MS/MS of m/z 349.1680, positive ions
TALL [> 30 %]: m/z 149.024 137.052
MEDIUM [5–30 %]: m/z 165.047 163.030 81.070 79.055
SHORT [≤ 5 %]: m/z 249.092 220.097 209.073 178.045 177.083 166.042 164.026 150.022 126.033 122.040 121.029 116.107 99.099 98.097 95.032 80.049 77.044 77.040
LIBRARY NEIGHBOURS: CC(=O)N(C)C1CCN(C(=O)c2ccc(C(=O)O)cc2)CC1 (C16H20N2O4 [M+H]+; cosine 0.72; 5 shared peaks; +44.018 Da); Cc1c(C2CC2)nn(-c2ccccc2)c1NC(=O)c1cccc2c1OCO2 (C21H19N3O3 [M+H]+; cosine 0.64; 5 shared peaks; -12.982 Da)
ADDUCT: [M+H]+
NEUTRAL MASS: 348.1598
CANDIDATE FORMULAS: C17H21FN4O3 (+2.7 ppm), C14H25ClF4N2O (+4.5 ppm), C20H20N4O2 (+6.0 ppm), C22H21FN2O (-8.8 ppm); 58 CHNOPSFCl formulas within 10 ppm
FORMULA: C17H21FN4O3
FRAGMENTS: 165.047 C8H6FN2O+, 137.052 C7H6FN2+, 81.070 C6H9+
RDBE: 9
GROUPS: alcohol; urea; benzene ring; aryl fluoride
SMILES: CC(NC(=O)NC1CC(O)C1(C)C)c1nc(-c2cccc(F)c2)no1
NAME: 1-{1-[3-(3-fluorophenyl)-1,2,4-oxadiazol-5-yl]ethyl}-3-(3-hydroxy-2,2-dimethylcyclobutyl)urea
INSTRUMENT: Bruker timsTOF Pro 2
COLLISION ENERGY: 40 eV
CCS: 186.7
